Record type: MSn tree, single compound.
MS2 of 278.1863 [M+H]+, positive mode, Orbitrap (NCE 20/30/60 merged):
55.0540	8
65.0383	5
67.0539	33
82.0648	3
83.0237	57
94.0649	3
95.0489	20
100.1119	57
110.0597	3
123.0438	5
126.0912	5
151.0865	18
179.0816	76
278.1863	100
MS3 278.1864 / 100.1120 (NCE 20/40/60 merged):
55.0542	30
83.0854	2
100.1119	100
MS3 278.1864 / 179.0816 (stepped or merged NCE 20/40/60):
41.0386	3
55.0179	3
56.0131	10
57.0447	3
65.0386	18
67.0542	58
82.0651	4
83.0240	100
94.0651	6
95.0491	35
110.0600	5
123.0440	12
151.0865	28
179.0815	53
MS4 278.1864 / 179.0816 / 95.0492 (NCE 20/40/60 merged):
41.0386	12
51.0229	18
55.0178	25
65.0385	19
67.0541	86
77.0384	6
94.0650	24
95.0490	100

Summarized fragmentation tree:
C15H24N3O2+, minus C9H10N2O2 gives C6H14N+
C15H24N3O2+, minus C6H13N gives C9H11N2O2+, minus C3H4N2O gives C6H7O+
MolecularFormula: C15H23N3O2
Any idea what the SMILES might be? Cc1noc(C2C(C(=O)N3CCCCCC3)C2(C)C)n1
